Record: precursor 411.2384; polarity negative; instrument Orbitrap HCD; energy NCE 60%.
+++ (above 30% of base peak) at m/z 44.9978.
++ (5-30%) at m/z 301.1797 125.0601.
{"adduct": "[M+HCOO]-", "neutral_mass": "366.2406", "candidate_formulas": "C15H27FN10 (-0.6 ppm), C21H34O5 (-1.2 ppm), C12H28F2N10O (-3.7 ppm), C22H30N4O (-4.8 ppm); 13 CHNOPSFCl formulas within 5 ppm", "formula": "C21H34O5", "class": "Hydroxysteroids", "smiles": "CC12CCC(O)CC1CCC1C2C(O)CC2(C)C1CCC2(O)C(=O)CO", "name": "Allotetrahydrocortisol"}
